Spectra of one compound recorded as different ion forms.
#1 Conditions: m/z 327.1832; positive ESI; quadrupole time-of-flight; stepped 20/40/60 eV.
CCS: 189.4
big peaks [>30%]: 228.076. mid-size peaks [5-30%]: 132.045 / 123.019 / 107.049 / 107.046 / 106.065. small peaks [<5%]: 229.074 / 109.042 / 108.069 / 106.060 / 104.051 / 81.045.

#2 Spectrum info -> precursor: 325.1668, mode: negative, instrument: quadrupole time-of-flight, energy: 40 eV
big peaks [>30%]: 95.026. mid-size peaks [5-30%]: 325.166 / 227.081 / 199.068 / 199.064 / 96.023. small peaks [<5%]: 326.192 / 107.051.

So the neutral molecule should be 326.1759 from 327.1832 as [M+H]+; 326.1741 from 325.1668 as [M-H]-.
{"formula": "C18H22N4O2", "fragments": "from the [M+H]+ precursor, 228.076 C12H10N3O2+, 132.045 C8H6NO+, 123.019 C5H3N2O2+, 106.065 C7H8N+, 104.051 C7H6N+", "smiles": "CC1CCN(Cc2ccc(NC(=O)c3ccc(=O)[nH]n3)cc2)CC1"}
